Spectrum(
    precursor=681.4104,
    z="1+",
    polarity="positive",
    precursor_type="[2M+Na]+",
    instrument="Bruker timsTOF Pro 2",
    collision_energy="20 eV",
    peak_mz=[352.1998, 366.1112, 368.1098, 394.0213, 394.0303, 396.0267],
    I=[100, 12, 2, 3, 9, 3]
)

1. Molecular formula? C19H27N3O2
